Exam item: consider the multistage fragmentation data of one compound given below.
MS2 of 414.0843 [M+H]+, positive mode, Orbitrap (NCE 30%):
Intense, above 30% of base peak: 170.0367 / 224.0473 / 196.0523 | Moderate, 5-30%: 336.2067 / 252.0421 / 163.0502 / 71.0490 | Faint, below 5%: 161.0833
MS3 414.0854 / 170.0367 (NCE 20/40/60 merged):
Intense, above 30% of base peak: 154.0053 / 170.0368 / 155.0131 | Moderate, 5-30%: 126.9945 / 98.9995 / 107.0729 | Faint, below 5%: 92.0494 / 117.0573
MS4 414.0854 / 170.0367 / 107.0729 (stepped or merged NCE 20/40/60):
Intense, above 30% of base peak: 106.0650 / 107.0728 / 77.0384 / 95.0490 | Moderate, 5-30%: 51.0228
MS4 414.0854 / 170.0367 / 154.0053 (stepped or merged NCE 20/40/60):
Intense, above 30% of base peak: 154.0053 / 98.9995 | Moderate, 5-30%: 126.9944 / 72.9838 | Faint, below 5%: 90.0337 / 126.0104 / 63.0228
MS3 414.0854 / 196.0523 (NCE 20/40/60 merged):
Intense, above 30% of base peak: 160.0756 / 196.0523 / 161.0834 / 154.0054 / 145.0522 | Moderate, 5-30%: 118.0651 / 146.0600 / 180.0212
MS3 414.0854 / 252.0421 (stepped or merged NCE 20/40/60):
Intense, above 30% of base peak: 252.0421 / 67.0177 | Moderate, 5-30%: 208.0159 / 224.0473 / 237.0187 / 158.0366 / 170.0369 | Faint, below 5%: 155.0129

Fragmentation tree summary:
C20H17ClN3O5+, minus C12H8N2O4 gives C8H9ClNO+, minus CClO gives C7H9N+
C20H17ClN3O5+, minus C12H8N2O4 gives C8H9ClNO+, minus CH4 gives C7H5ClNO+
C20H17ClN3O5+, minus C10H6N2O4 gives C10H11ClNO+
formula	C20H16ClN3O5
smiles	c1cc(Cl)cc(N2CC(c3nc(-c4ccc5c(c4)OCO5)no3)CC2=O)c1OC
